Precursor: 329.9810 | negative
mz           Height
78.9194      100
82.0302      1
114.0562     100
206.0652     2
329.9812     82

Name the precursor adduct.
[M-H]-
Predicted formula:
C12H14BrNO3S
Main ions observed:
114.0562 C5H8NO2-, 78.9194 Br-
Can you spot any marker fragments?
78.9194 = bromide
Structural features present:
carboxylic acid, amide, pyrrolidine, thiophene, aryl bromide
Structure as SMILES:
O=C(CCc1cc(Br)cs1)N1CCC(C(=O)O)C1
Instrument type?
Bruker timsTOF Pro 2
Collision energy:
20/40/60 eV combined
Collision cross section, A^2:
172.9
